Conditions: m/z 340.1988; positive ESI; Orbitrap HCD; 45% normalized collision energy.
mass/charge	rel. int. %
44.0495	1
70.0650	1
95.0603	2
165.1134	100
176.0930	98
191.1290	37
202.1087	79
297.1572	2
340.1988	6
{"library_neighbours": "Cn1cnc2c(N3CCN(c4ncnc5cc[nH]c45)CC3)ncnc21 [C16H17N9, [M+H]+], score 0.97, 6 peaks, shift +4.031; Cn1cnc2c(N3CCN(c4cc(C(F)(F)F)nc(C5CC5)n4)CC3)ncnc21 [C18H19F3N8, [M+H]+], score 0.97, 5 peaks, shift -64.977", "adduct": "[M+H]+", "neutral_mass": "339.1920", "candidate_formulas": "C12H26FN5O5 (-0.8 ppm), C8H22F5N9 (-0.9 ppm), C16H21N9 (-1.4 ppm); 12 CHNOPSFCl formulas within 5 ppm", "formula": "C16H21N9", "fragments": "202.1087 C10H12N5+, 191.1290 C10H15N4+, 176.0930 C8H10N5+, 165.1134 C8H13N4+", "smiles": "CN(C)c1cc(N2CCN(c3ncnc4c3cnn4C)CC2)ncn1"}
